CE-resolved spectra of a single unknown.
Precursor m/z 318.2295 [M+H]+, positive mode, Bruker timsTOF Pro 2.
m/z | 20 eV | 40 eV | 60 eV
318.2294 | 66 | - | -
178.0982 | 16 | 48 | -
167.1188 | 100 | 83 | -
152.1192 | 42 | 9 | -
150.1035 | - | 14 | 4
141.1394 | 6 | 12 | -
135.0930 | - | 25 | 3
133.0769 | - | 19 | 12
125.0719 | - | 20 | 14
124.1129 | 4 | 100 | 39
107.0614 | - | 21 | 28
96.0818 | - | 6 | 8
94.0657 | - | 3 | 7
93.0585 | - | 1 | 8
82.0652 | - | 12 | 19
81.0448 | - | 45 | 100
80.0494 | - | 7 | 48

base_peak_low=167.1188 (C9H15N2O+); base_peak_high=81.0448 (C4H5N2+)
{"fragments": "178.0982 C9H12N3O+, 167.1188 C9H15N2O+, 152.1192 C8H14N3+, 150.1035 C8H12N3+, 141.1394 C8H17N2+, 135.0930 C8H11N2+, 133.0769 C8H9N2+, 125.0719 C6H9N2O+", "formula": "C17H27N5O", "smiles": "C=CCN1CCC(NC(=O)N2CCCCC2c2cn[nH]c2)CC1"}
